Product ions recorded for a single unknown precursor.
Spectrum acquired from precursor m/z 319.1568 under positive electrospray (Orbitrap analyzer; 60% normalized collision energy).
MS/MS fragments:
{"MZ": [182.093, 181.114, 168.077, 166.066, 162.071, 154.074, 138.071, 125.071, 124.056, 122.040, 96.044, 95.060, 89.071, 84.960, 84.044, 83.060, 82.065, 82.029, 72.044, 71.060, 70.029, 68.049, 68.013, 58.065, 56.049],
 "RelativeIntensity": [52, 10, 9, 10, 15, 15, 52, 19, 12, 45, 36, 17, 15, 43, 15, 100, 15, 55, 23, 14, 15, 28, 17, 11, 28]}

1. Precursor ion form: [M+H]+
2. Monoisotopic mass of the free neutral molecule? 318.1492
3. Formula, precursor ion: C16H20FN4O2+
4. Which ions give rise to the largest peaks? 182.093 C8H12N3O2+, 162.071 C10H9FN+, 138.071 C8H9FN+, 122.040 C7H5FN+, 95.060 C5H7N2+, 83.060 C4H7N2+, 68.049 C4H6N+, 56.049 C3H6N+
5. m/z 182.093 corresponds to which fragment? C8H12N3O2+
6. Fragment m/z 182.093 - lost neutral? C8H8FN
7. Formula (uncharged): C16H19FN4O2
8. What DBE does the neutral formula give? 9
9. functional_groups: aniline nitrogen; benzene ring; piperazine; pyrimidine; aryl fluoride
10. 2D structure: Cn1c(N2CCN(c3ccccc3F)CC2)cc(=O)n(C)c1=O
